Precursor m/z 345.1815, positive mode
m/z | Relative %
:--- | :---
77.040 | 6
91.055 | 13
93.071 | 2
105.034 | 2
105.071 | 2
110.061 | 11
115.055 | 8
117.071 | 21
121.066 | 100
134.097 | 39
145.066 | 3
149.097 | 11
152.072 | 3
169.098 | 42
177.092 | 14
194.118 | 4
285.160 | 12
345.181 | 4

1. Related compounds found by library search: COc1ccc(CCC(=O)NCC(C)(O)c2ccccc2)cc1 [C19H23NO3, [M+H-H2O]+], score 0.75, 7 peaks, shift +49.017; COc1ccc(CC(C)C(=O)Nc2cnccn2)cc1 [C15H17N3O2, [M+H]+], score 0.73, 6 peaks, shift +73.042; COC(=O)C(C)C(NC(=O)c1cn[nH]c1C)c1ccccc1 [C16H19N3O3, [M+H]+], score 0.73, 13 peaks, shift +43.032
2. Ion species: [M+H]+
3. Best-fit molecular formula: C19H24N2O4
4. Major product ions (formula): 169.098 C8H13N2O2+, 134.097 C9H12N+, 121.066 C8H9O+
5. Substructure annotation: ester; amide; methoxy; benzene ring
6. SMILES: CCC(NC(=O)CCc1c(C)noc1C)(C(=O)OC)c1ccccc1
7. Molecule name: methyl 2-[3-(3,5-dimethyl-1,2-oxazol-4-yl)propanamido]-2-phenylbutanoate
8. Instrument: Bruker timsTOF Pro 2
9. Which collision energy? 20/40/60 eV combined
10. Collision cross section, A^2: 177.5
